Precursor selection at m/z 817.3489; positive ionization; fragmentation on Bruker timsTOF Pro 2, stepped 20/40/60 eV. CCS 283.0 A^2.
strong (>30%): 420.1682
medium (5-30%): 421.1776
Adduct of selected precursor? [2M+Na]+
Q: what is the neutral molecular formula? C25H23N3O2
